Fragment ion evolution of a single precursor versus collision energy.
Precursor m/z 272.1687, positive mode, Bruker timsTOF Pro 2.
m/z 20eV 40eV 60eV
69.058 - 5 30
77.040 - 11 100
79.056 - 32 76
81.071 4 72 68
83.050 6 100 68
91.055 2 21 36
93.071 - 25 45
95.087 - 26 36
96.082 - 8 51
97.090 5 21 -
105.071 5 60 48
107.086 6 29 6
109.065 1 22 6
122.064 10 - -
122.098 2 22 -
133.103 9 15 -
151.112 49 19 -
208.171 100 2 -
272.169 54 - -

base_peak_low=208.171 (C13H22NO+); base_peak_high=77.040 (C6H5+)
adduct	[M+H]+
fragments	208.171 C13H22NO+, 151.112 C10H15O+, 109.065 C7H9O+, 107.086 C8H11+, 105.071 C8H9+, 97.090 C6H11N+, 96.082 C6H10N+, 95.087 C7H11+
formula	C14H25NO2S
smiles	CC(CNC1C2CCOC2C12CCCC2)S(C)=O
